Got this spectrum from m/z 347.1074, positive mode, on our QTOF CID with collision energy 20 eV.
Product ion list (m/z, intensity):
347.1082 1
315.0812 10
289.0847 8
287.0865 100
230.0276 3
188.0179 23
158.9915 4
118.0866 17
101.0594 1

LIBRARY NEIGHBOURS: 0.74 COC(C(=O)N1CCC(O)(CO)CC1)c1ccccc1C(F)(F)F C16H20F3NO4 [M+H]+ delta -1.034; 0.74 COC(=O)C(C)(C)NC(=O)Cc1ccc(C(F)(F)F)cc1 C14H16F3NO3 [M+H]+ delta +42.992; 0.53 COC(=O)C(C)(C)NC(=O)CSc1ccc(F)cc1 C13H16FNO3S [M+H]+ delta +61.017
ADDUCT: [M+H]+
NEUTRAL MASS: 346.0999
CANDIDATE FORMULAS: C14H19FN2O5S (+0.7 ppm), C17H24ClFS2 (+2.7 ppm), C17H18N2O4S (+4.0 ppm); 93 CHNOPSFCl formulas within 10 ppm
FORMULA: C14H19FN2O5S
PRECURSOR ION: C14H20FN2O5S+
SMILES: COC(=O)C(C)(C)NC(=O)CCNS(=O)(=O)c1ccc(F)cc1
